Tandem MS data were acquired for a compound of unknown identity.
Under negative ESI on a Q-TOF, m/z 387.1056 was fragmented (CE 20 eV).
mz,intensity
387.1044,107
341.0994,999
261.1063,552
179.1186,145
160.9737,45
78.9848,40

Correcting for [M+HCOO]-, the parent compound comes out at 387.1056 - 44.9982 = 342.1074 Da.
Accurate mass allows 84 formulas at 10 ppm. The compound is C15H22N2O3S2 (+0.6 ppm, 6 rings plus double bonds).
MS2 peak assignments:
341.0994 C15H21N2O3S2-, loss of formic acid from the adduct (CH2O2)
261.1063 C14H17N2OS-, loss of C2H6O4S
179.1186 C10H15N2O-, loss of C6H8O4S2
160.9737 C5H5O2S2-, loss of C11H18N2O3
78.9848 CH3O2S-, loss of C15H20N2O3S
The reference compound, c1(S(C)(=O)=O)ccc(CNC(=O)NCC2CCCC23CC3)s1, has the formula C15H22N2O3S2.
